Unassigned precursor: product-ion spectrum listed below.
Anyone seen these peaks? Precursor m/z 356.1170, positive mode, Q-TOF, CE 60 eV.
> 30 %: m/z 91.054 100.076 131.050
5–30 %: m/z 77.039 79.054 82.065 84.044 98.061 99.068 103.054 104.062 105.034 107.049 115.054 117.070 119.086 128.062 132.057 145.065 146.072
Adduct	[M+H]+
Formula	C16H21NO6S
Groups	carboxylic acid, sulfonamide, benzene ring, morpholine
Smiles	CC1OCCN(S(=O)(=O)c2cccc3c2OC(C)(C)C3)C1C(=O)O
